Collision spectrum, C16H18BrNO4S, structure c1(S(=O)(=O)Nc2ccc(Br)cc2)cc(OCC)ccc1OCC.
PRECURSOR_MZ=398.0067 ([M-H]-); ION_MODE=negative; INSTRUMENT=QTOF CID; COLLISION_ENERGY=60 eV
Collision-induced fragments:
strong (>30%): 78.920 95.013 95.016 123.008 275.966
medium (5-30%): 196.042
CCS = 182.4
